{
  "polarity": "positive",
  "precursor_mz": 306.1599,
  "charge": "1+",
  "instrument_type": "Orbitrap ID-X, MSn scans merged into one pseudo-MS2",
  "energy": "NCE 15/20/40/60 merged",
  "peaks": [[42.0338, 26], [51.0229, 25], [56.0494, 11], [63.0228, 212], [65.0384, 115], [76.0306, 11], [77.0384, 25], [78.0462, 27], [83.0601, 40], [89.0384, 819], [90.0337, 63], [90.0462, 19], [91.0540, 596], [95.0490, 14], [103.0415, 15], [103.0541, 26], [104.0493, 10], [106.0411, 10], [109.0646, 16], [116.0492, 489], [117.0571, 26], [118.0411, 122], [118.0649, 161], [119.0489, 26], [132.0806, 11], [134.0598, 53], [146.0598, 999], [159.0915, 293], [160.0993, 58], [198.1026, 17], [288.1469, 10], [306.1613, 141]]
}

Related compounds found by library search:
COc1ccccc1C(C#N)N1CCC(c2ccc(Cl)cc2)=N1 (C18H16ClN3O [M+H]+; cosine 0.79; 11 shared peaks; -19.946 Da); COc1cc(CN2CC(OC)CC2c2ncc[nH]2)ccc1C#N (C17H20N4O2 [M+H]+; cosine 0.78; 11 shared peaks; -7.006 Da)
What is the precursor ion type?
[M+H]+
What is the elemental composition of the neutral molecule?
C19H19N3O
What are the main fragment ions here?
146.0598 C9H8NO+, 91.0540 C7H7+, 89.0384 C7H5+
Which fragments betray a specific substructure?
91.0540 = benzyl/tropylium
Which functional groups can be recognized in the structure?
methoxy; nitrile; benzene ring
Please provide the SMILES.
COc1ccccc1C(C#N)N1N=C(C)CC1c1ccccc1
